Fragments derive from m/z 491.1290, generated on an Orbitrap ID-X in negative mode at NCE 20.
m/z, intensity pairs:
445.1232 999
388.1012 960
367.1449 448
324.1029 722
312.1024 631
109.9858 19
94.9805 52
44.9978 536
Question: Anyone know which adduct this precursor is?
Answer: [M+HCOO]-
Question: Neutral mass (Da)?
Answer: 446.1312
Question: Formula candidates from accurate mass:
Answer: C18H22N8O2S2 (+0.2 ppm), C22H23FN2O5S (-0.8 ppm), C13H23FN4O12 (+2.6 ppm), C11H24F5N6O3PS (+4.4 ppm); 147 CHNOPSFCl formulas within 5 ppm
Question: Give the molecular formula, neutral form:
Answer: C22H23FN2O5S
Question: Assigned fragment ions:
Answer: 445.1232 C22H22FN2O5S-; 367.1449 C21H20FN2O3-
Question: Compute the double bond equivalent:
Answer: 12
Question: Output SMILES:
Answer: c1cc(F)ccc1-c1oc2cc(N(CCO)S(C)(=O)=O)c(C3CC3)cc2c1C(=O)NC
Question: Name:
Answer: Nesbuvir
